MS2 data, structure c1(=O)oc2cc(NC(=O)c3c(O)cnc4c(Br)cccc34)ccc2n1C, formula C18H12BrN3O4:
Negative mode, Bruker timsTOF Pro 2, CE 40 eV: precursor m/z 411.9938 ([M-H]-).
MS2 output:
high, 30-100% | 221.9566
mid, 5-30% | 78.9197 148.0272 411.9962
low, 0-5% | 142.0297 368.9757 396.9722
